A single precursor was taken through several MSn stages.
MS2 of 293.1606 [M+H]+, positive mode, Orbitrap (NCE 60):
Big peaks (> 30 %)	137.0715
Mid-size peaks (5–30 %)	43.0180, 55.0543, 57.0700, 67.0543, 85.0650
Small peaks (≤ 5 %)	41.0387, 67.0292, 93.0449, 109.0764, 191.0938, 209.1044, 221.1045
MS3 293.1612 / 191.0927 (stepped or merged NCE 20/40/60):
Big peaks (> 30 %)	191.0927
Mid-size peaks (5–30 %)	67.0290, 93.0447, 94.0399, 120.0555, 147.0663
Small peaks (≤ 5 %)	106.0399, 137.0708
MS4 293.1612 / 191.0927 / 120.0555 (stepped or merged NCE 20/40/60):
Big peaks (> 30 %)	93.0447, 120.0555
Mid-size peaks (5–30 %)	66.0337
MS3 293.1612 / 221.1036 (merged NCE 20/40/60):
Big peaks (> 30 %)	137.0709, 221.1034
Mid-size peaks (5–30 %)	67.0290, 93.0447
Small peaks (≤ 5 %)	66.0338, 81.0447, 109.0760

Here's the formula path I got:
C14H21N4O3+, minus C5H10O2 gives C9H11N4O+, minus C3H5NO gives C6H6N3+
C14H21N4O3+, minus C4H8O gives C10H13N4O2+
formula: C14H20N4O3
smiles: O=C(NCC1CCCO1)c1cc(N2CCOCC2)ncn1
